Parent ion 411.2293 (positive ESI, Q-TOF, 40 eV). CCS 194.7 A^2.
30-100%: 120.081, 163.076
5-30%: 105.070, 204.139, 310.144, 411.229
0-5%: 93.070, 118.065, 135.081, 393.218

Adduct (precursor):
[M+H]+
Which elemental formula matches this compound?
C24H30N2O4
Assigned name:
N-({2-[(4-hydroxypiperidin-1-yl)methyl]phenyl}methyl)-6-methoxy-3,4-dihydro-2H-1-benzopyran-3-carboxamide
Elucidated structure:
COc1ccc2c(c1)CC(C(=O)NCc1ccccc1CN1CCC(O)CC1)CO2
